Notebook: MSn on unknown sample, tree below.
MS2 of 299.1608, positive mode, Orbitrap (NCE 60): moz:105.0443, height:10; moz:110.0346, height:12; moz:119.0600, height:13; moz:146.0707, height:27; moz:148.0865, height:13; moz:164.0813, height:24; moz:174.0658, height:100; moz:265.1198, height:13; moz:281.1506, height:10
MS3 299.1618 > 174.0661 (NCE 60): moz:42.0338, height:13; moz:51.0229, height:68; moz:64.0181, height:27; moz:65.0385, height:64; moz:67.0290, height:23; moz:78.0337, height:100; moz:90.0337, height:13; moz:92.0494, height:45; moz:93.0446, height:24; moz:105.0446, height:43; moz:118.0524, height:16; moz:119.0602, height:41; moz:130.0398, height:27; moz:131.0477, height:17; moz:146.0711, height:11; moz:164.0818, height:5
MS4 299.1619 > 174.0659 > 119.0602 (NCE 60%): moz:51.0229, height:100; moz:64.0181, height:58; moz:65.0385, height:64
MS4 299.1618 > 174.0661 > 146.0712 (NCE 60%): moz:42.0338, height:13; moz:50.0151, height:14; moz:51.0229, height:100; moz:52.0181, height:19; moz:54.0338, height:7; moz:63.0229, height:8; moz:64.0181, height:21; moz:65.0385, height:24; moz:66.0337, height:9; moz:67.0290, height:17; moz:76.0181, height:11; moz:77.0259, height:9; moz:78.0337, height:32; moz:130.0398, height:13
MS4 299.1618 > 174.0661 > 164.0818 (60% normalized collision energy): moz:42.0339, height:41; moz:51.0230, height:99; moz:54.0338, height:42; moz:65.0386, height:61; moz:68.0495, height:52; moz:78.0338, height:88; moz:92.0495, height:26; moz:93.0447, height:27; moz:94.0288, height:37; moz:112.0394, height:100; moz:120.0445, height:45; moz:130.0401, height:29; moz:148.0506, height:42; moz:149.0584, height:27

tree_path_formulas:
C15H19N6O+ -(C6H11N3)-> C9H8N3O+ -(C2HNO)-> C7H7N2+
C15H19N6O+ -(C6H11N3)-> C9H8N3O+ -(CO)-> C8H8N3+
By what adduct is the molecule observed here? [M+H]+
Composition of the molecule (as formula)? C15H18N6O
Proposed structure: Cc1nn(C)c2ncc(C(=O)Nc3cc(C(C)C)[nH]n3)cc12
